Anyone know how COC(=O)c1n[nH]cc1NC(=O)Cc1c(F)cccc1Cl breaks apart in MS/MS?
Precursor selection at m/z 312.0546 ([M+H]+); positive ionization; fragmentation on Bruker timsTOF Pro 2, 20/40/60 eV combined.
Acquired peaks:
peak,m/z,Abundance,annotation
1,107.0304,6,C7H4F+
2,108.0382,2,
3,110.0355,61,
4,142.0617,20,
5,143.0064,100,C7H5ClF+
6,199.0549,4,
7,280.0286,67,C12H8ClFN3O2+
8,294.0441,3,C13H10ClFN3O2+
CCS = 251.1
